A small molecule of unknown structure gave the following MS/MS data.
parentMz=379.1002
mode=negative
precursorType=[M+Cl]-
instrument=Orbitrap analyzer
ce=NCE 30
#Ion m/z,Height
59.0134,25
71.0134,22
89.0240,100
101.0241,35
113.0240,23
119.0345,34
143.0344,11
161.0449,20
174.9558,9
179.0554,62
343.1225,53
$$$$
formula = C12H24O11
class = Fatty acyl glycosides
np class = Carbohydrates > Saccharides
smiles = OCC(O)C(O)C(OC1OC(CO)C(O)C(O)C1O)C(O)CO
